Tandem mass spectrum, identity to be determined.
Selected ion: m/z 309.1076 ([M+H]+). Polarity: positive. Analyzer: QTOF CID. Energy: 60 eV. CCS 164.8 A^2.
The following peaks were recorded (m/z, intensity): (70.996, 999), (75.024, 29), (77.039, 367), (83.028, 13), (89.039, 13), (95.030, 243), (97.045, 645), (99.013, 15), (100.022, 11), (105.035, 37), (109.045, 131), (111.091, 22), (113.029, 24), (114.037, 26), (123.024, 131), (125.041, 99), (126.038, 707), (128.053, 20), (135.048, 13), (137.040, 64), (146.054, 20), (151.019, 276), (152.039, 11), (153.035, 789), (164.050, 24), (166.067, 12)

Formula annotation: C15H17FN2O2S. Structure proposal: CCc1nc(CN(C)Cc2ccc(F)cc2C(=O)O)cs1.
